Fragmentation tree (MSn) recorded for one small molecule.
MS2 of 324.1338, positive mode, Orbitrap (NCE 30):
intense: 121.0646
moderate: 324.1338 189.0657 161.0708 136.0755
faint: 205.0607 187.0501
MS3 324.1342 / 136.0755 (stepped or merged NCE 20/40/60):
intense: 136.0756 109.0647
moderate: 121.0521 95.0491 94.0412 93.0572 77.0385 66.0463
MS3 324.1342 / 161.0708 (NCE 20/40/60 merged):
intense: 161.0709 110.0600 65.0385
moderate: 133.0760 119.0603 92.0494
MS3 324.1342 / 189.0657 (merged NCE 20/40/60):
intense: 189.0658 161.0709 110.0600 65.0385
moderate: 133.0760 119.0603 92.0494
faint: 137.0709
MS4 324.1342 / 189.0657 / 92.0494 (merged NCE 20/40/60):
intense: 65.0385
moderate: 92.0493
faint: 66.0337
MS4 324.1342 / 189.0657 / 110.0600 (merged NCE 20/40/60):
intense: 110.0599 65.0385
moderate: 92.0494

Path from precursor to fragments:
C18H18N3O3+, minus C10H8N2O2 gives C8H10NO+
C18H18N3O3+, minus C9H9NO2 gives C9H9N2O+
C18H18N3O3+, minus C8H9NO gives C10H9N2O2+, minus C4H3NO2 gives C6H6N+
{"adduct": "[M+H]+", "formula": "C18H17N3O3", "smiles": "COc1ccc(CNC(=O)c2cnc3ccc(C)cn3c2=O)cc1"}
